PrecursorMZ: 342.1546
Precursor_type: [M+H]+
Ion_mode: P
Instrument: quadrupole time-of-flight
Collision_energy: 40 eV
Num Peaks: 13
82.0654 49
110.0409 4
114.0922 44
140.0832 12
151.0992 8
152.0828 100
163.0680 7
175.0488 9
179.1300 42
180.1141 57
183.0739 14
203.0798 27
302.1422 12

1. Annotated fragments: 302.1422 C15H17FN5O+, 203.0798 C9H10F3N2+, 180.1141 C9H14N3O+, 175.0488 C7H6F3N2+, 152.0828 C7H10N3O+, 140.0832 C6H10N3O+
2. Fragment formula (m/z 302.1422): C15H17FN5O+
3. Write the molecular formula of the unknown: C15H18F3N5O
4. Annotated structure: n12c(nn(CCCNc3ncccc3C(F)(F)F)c1=O)CCCC2
